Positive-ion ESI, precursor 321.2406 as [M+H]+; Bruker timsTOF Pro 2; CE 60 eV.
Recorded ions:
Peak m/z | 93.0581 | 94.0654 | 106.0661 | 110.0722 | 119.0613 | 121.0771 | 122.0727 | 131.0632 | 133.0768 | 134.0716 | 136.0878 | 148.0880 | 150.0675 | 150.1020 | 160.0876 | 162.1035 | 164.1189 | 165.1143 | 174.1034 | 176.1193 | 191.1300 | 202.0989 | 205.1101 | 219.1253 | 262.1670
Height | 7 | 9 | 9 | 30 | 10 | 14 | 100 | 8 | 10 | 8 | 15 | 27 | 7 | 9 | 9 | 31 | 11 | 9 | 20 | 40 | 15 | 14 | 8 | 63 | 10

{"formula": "C16H28N6O", "smiles": "CCN(C)C(=O)N1CCCC(c2cc(N3CCNCC3)[nH]n2)C1"}
